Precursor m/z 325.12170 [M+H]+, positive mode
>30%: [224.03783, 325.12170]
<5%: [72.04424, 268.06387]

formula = C15H20N2O4S
smiles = C1CN(C(=O)c2cccc(N3CCCS3(=O)=O)c2)CC(C)O1
instrument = Orbitrap ID-X
collision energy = 15% (normalized)
